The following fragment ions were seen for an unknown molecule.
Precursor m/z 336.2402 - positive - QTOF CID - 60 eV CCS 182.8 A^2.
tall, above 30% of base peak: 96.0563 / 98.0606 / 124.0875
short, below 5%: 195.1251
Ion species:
[M+H]+
Provide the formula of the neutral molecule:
C17H29N5O2
Which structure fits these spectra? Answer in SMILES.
CCn1cnnc1C1CN(CC(=O)N(C)C2CCCCC2)CCO1
